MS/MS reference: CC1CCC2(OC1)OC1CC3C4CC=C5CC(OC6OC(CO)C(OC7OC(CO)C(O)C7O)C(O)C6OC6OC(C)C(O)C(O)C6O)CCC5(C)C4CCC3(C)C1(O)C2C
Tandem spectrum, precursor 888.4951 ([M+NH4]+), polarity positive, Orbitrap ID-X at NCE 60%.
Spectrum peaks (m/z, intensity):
strong (>30%): 71.0487 [C4H7O+] 85.0279 [C4H5O2+]
medium (5-30%): 69.0330 [C4H5O+] 81.0694 [C6H9+] 83.0487 [C5H7O+] 97.0279 [C5H5O2+] 157.1006 213.1633
